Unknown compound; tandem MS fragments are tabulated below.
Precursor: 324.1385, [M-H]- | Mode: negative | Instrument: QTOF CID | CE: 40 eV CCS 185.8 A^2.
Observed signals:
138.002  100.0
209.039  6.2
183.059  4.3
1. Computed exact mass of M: 325.1460
2. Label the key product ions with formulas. 209.039 C9H9N2O2S-, 183.059 C8H11N2OS-, 138.002 C6H4NOS-
3. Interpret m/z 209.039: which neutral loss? C6H13NO
4. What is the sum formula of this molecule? C15H23N3O3S
5. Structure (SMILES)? CCNC(=O)c1cc(NC(=O)N2CCOCC2CC)c(C)s1
